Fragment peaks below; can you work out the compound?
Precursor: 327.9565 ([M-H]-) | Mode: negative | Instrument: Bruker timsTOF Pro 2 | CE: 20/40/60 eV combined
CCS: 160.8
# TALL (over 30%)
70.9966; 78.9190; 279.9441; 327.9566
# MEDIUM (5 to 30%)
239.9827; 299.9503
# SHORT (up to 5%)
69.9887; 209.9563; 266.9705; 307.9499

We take [M-H]-, so the intact neutral weighs 327.9565 + 1.0073 = 328.9638 Da.
The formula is C11H9BrFN3OS (+1.2 ppm, RDBE 8).
Top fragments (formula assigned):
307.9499 C11H7BrN3OS-, loss of hydrogen fluoride (FH)
209.9563 C8H5BrNO-, loss of C3H3FN2S
78.9190 Br-, loss of C11H8FN3OS; bromide
Conclusion: N-(4-bromo-2-fluoro-3-methylphenyl)-4-methyl-1,2,3-thiadiazole-5-carboxamide, C11H9BrFN3OS, Cc1nnsc1C(=O)Nc1ccc(Br)c(C)c1F.
